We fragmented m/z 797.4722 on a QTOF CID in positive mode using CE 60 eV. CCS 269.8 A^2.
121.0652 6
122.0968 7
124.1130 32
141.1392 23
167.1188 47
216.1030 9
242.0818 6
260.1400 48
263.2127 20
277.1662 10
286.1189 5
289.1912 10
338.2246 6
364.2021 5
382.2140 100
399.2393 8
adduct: [2M+H]+
neutral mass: 398.2318
formula: C22H30N4O3
fragments: 382.2140 C22H28N3O3+, 260.1400 C14H18N3O2+, 167.1188 C9H15N2O+
smiles: C1CC1C1CC1CC(=O)NC1(C2CCN(C(=O)c3cc(C(N)=O)c[nH]3)CC2)CC1
